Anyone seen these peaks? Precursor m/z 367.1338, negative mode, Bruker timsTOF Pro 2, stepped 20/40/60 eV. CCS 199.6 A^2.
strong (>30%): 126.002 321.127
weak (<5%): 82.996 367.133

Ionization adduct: [M+HCOO]-. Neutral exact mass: 322.1351. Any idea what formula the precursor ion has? C17H23N2O5S-. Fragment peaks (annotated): 321.127 C16H21N2O3S-, 126.002 C5H4NOS-, 82.996 C4H3S-. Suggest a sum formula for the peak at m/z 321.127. C16H21N2O3S-. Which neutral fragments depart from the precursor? CH2O2 (formic acid from the adduct) to 321.127. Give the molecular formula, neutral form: C16H22N2O3S. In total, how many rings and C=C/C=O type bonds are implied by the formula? 7. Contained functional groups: amide, thiophene. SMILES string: CCOC1CC(NC(=O)c2cc(C(N)=O)cs2)C12CCCC2.
